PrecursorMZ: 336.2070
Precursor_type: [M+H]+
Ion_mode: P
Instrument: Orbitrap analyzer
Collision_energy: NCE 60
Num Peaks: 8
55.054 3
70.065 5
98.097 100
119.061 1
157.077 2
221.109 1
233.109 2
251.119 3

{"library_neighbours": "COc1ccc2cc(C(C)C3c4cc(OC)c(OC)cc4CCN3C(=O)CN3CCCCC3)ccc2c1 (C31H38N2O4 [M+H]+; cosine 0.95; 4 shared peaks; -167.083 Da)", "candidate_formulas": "C21H25N3O (-0.1 ppm), C13H27ClFN7 (-1.0 ppm), C8H24F3N9O2 (-2.3 ppm); 9 CHNOPSFCl formulas within 5 ppm", "formula": "C21H25N3O", "fragments": "98.097 C6H12N+, 70.065 C4H8N+", "groups": "tertiary amine, benzene ring, piperidine, imidazole", "smiles": "c12ccccc1nc(CN1CCCCC1)n2CCOc1ccccc1"}
